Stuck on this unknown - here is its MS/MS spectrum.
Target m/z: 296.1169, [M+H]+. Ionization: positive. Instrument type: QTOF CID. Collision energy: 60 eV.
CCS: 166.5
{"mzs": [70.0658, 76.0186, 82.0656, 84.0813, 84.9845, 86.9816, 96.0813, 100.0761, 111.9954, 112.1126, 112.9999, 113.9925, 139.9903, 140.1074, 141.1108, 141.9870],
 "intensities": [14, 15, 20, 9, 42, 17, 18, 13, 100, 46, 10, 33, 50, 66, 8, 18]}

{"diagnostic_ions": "84.0813 = tetrahydropyridinium (piperidine type)", "formula": "C14H18ClN3O2", "smiles": "CC(CNC(=O)c1ccncc1Cl)N1CCCCC1=O"}
